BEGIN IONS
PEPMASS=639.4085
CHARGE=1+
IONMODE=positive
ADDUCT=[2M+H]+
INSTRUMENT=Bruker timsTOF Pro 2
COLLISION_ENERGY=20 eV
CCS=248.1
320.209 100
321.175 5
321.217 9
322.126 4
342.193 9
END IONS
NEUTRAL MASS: 319.2008
FORMULA: C16H25N5O2
FRAGMENTS: 320.209 C16H26N5O2+
